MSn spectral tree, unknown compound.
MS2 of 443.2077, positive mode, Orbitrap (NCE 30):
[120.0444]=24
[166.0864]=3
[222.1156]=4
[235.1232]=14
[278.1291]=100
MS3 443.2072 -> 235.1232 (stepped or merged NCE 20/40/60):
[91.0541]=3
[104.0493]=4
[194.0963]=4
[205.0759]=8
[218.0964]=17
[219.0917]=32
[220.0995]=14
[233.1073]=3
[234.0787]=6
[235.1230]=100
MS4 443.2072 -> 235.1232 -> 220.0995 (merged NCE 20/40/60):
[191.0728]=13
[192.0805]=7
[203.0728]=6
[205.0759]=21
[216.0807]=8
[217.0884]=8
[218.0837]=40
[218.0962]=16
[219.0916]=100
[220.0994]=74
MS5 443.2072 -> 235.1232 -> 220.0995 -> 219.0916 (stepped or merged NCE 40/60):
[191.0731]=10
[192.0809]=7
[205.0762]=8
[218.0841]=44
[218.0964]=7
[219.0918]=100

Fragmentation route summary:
C26H27N4O3+ -(C10H12N2O3)-> C16H15N2+ -(CH3)-> C15H12N2+ -(H)-> C15H11N2+
Adduct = [M+H]+
Formula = C26H26N4O3
Smiles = CCOC(=O)c1ccccc1NC(=O)NCC(c1cccnc1)c1cn(C)c2ccccc12
Name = ETHYL 2-({[2-(1-METHYL-1H-INDOL-3-YL)-2-(PYRIDIN-3-YL)ETHYL]CARBAMOYL}AMINO)BENZOATE
